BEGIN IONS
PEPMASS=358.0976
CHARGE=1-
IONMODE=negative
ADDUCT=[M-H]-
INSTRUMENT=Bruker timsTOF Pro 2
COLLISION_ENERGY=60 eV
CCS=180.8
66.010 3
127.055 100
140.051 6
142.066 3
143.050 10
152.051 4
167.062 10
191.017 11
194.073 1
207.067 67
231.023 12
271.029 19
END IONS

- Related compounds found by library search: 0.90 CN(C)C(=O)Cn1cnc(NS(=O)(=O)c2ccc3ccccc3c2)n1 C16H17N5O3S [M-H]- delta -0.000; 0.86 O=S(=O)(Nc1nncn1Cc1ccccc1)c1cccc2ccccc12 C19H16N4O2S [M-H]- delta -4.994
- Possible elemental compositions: C16H17N5O3S (-0.9 ppm), C15H21NO7S (+2.8 ppm), C12H16F2N7O2P (-6.2 ppm); 91 CHNOPSFCl formulas within 10 ppm
- Molecular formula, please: C16H17N5O3S
- Formula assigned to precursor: C16H16N5O3S-
- Degrees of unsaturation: 11
- SMILES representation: CN(C)C(=O)Cn1cnc(NS(=O)(=O)c2cccc3ccccc23)n1
